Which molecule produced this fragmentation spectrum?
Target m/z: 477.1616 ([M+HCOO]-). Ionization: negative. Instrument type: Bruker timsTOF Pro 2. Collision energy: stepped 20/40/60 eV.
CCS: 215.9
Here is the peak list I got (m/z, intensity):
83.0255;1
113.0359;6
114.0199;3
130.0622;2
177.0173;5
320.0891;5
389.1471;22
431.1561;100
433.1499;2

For [M+HCOO]- the neutral molecule weighs 477.1616 - 44.9982 = 432.1634.
Within 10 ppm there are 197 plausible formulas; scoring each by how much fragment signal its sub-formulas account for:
C14H25N8O6P -0.2 ppm, 100%
C21H25FN4O3S +0.6 ppm, 100%
C13H21FN10O6 +1.0 ppm, 100%
C17H24N10S2 +1.7 ppm, 100%
C17H24N10S2 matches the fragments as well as C21H25FN4O3S; still, the formula is C21H25FN4O3S (+0.6 ppm, RDBE 11).
Identify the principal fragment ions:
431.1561 C21H24FN4O3S-, loss of formic acid from the adduct (CH2O2)
389.1471 C19H22FN4O2S-, loss of C3H4O3
177.0173 C10H6FS-, loss of C12H20N4O5
113.0359 C4H5N2O2-, loss of C18H21FN2O3S
Structural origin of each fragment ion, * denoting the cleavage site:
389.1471 *NCC(=O)NCC(=O)N1CCN(Cc2ccc(-c3ccccc3F)s2)CC1
177.0173 *c1ccc(-c2ccccc2F)s1
113.0359 *NC(=O)CNC(C)=O
Best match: C(NC(C)=O)C(=O)NCC(=O)N1CCN(Cc2ccc(-c3ccccc3F)s2)CC1 [C21H25FN4O3S]
